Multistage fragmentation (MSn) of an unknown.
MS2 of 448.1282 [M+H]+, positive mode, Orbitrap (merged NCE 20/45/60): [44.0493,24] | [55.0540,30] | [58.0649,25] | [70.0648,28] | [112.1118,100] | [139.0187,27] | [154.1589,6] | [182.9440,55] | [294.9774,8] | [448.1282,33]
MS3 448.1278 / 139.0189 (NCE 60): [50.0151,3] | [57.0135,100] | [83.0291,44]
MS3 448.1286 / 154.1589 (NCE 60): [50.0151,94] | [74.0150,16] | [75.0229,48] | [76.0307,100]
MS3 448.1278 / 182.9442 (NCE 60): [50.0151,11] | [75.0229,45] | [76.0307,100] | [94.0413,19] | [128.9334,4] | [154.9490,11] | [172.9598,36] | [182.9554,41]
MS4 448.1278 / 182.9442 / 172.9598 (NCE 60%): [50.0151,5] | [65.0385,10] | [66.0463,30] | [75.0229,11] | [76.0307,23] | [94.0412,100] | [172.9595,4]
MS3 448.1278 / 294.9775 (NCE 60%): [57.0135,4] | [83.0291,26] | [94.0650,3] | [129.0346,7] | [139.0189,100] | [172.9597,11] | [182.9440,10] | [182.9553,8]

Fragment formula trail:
C23H28BrFNO2+, minus C16H24BrN gives C7H4FO2+
C23H28BrFNO2+, minus C13H8BrFO2 gives C10H20N+
C23H28BrFNO2+, minus C16H24FNO gives C7H4BrO+
C23H28BrFNO2+, minus C10H19N gives C13H9BrFO2+
1. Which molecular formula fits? C23H27BrFNO2
2. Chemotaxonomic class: Benzene and substituted derivatives / Benzophenones
3. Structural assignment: C=CCN(C)CCCCCCOc1ccc(C(=O)c2ccc(Br)cc2)c(F)c1
4. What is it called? Ro 48-8071
